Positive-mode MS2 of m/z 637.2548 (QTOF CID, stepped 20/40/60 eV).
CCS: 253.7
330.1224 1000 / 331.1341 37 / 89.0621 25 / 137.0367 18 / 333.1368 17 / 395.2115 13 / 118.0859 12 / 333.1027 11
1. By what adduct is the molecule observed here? [2M+Na]+
2. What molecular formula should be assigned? C18H17N3O2
3. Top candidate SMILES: Cc1cc(C)cc(NC(=O)Cn2c(=O)cnc3ccccc32)c1
